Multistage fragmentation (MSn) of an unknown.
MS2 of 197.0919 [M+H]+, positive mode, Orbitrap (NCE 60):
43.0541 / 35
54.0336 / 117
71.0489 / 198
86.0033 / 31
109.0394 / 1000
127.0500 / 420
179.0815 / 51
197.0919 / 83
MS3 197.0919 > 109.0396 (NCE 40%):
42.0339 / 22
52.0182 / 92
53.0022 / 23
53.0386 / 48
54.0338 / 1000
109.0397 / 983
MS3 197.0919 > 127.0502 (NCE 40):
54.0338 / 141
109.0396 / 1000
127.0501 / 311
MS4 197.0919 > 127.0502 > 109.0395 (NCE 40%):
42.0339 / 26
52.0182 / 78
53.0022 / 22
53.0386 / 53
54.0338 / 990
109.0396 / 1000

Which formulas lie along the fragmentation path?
C9H13N2O3+ -(C4H8O2)-> C5H5N2O+
C9H13N2O3+ -(C4H6O)-> C5H7N2O2+ -(H2O)-> C5H5N2O+
FORMULA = C9H12N2O3
SMILES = Cn1nc(C(=O)O)cc1C1CCCO1
